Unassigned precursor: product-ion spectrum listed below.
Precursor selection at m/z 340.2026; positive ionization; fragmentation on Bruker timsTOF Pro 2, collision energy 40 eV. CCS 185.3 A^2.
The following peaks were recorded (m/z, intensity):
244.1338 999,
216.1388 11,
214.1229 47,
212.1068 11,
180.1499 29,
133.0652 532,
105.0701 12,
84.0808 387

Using [M+H]+, the arithmetic 340.2026 - 1.0073 gives 339.1953 Da for M.
29 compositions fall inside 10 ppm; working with C20H25N3O2 (+1.9 ppm; RDBE 10).
Given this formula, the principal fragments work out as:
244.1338 C15H18NO2+, loss of C5H8N2
214.1229 C14H16NO+, loss of C6H10N2O
133.0652 C9H9O+, loss of C11H17N3O
84.0808 C5H10N+, loss of C15H16N2O2
The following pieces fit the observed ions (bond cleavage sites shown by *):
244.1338 *CC1CCCN1C(=O)Cc1ccc2c(c1)CCO2
133.0652 *Cc1ccc2c(c1)CCO2
84.0808 *CC1CCCN1*
Spectrum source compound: C(=O)(Cc1ccc2c(c1)CCO2)N1CCCC1Cn1nc(C)cc1C, C20H25N3O2.
